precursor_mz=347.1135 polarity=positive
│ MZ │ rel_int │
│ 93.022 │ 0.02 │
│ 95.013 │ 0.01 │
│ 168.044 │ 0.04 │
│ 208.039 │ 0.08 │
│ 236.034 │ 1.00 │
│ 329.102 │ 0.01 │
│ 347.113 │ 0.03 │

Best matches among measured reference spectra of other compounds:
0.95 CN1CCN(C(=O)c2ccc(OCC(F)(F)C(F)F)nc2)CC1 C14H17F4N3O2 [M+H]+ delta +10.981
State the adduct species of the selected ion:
[M+H]+
What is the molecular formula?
C14H14F4N4O2
How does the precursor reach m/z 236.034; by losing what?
C5H9N3
Can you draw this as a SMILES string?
CCn1cc(NC(=O)c2ccc(OCC(F)(F)C(F)F)nc2)cn1
MS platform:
Bruker timsTOF Pro 2
Energy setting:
40 eV
CCS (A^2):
187.6
